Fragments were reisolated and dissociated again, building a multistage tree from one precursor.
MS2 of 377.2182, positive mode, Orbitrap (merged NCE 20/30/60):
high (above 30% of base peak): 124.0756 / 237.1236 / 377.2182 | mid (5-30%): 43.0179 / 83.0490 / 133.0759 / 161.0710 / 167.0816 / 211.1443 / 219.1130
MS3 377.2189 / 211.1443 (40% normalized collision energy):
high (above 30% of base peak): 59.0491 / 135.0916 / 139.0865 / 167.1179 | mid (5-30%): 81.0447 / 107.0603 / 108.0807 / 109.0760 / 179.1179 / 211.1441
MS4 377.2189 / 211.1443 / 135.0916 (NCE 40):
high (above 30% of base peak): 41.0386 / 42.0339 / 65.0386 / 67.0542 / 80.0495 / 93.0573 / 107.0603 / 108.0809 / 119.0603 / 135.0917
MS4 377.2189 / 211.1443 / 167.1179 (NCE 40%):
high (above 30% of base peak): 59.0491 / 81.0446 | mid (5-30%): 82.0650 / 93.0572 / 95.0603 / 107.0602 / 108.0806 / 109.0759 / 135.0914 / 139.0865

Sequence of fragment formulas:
C19H29N4O4+, minus C8H10N2O2 gives C11H19N2O2+, minus C3H8O2 gives C8H11N2+
C19H29N4O4+, minus C8H10N2O2 gives C11H19N2O2+, minus C2H4O gives C9H15N2O+
{"adduct": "[M+H]+", "formula": "C19H28N4O4", "smiles": "COCCn1nc2c(c1C(=O)NCCc1nc(C)oc1C)CC(C)OC2C"}
